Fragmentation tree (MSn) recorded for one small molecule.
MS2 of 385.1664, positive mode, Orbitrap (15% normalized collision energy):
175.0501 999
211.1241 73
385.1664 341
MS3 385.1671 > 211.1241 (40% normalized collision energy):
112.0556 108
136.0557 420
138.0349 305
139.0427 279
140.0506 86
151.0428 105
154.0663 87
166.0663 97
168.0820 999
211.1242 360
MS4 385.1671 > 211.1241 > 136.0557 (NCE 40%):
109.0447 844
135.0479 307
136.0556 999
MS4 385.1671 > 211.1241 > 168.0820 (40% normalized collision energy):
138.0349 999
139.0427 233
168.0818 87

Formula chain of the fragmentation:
C20H22FN4O3+ -(C9H6N2O2)-> C11H16FN2O+ -(C3H9NO)-> C8H7FN+
C20H22FN4O3+ -(C9H6N2O2)-> C11H16FN2O+ -(C2H5N)-> C9H11FNO+
Question: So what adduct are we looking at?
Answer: [M+H]+
Question: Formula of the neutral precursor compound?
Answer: C20H21FN4O3
Question: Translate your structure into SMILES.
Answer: COc1cc(F)ccc1N1CCN(C(=O)c2ccc3[nH]c(=O)n(C)c3c2)CC1
